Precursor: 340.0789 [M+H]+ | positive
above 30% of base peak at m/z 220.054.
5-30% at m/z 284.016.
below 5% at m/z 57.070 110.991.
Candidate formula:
C14H17N3O3S2
Annotate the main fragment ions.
284.016 C10H10N3O3S2+, 220.054 C10H10N3OS+
Anyone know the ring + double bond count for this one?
8
Top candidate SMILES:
CC(C)(C)n1nc2c(c1NC(=O)c1cccs1)CS(=O)(=O)C2
Which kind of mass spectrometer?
Orbitrap ID-X
CE:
NCE 20
